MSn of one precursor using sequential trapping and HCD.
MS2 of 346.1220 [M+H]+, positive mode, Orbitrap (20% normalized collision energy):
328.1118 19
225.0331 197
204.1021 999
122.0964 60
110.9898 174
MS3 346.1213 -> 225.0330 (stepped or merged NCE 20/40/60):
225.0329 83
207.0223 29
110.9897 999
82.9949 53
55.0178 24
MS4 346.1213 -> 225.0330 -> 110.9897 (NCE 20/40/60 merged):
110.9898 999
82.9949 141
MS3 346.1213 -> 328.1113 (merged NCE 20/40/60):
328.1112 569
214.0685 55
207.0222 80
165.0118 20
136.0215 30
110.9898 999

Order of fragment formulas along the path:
C17H20N3O3S+ -(C8H11N)-> C9H9N2O3S+ -(C4H6N2O2)-> C5H3OS+
C17H20N3O3S+ -(H2O)-> C17H18N3O2S+
formula: C17H19N3O3S
smiles: Cc1ccc(NC(=O)CCC(=O)NNC(=O)c2cccs2)cc1C
name: N-(3,4-dimethylphenyl)-4-oxo-4-[2-(thien-2-ylcarbonyl)hydrazino]butanamide
